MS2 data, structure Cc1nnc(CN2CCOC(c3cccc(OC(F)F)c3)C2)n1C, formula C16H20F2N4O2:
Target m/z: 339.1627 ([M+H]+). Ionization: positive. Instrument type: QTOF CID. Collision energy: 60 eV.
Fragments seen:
major:
157.0463 103.0545 121.0649 115.0547 129.0583 109.0449 116.0518 117.0705 127.0544 143.0733 144.0804 133.0589 130.0649 107.0492
moderate:
212.0890 91.0546 77.0389 98.0716 120.0569 146.0608
